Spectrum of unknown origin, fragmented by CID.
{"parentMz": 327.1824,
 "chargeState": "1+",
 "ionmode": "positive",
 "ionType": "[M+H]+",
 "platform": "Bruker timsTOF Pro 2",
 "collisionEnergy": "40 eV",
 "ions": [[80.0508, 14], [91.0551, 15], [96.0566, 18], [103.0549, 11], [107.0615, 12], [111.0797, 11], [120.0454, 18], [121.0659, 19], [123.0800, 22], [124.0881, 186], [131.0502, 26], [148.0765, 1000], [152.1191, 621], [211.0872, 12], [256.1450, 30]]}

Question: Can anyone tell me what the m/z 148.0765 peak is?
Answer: C9H10NO+
Question: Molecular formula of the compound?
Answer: C18H22N4O2
Question: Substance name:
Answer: N-(5-cyclopropyl-1-ethyl-1H-pyrazol-3-yl)-2,3,4,5-tetrahydro-1,4-benzoxazepine-5-carboxamide
Question: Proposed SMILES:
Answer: CCn1nc(NC(=O)C2NCCOc3ccccc32)cc1C1CC1
